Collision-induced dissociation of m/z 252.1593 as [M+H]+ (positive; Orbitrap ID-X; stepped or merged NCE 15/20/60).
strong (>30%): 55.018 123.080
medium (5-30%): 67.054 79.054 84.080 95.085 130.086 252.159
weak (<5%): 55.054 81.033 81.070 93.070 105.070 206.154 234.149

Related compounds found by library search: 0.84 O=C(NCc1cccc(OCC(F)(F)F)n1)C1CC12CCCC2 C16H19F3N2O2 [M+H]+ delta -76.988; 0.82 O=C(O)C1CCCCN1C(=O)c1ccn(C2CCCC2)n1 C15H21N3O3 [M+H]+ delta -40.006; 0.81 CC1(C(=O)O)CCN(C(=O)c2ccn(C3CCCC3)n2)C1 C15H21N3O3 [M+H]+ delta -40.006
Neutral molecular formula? C14H21NO3
What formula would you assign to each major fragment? 123.080 C8H11O+; 84.080 C5H10N+; 55.018 C3H3O+
Structure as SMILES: O=C(NC1(C(=O)O)CCCC1)C1CC12CCCC2
